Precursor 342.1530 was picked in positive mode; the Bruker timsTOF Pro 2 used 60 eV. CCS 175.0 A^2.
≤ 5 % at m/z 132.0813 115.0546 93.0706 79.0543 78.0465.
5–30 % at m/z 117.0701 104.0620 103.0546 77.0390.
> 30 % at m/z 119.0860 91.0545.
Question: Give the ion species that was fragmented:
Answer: [M+H]+
Question: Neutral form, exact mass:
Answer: 341.1449
Question: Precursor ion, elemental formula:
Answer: C20H24NO2S+
Question: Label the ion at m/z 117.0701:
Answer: C9H9+
Question: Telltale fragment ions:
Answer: 91.0545 = benzyl/tropylium; 77.0390 = phenyl
Question: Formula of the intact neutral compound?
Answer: C20H23NO2S
Question: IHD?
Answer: 10
Question: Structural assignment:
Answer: Cc1ccc(C)c(CS(=O)CC(=O)N2CCc3ccccc3C2)c1
Question: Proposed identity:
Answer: 2-[(2,5-dimethylphenyl)methanesulfinyl]-1-(1,2,3,4-tetrahydroisoquinolin-2-yl)ethan-1-one
